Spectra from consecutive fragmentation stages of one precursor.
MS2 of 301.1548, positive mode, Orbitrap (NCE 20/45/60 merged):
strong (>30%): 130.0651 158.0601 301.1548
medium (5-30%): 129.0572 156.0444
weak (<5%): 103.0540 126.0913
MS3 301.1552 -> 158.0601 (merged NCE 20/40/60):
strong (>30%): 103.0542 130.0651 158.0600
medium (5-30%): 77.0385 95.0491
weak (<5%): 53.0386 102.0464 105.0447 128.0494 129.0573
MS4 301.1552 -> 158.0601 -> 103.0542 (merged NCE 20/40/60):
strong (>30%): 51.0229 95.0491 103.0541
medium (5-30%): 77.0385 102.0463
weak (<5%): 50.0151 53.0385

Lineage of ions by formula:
C17H21N2O3+ -(C7H13NO2)-> C10H8NO+ -(C2HNO)-> C8H7+
Adduct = [M+H]+
Formula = C17H20N2O3
Smiles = COCC1(O)CCN(C(=O)c2cccc3cnccc23)CC1
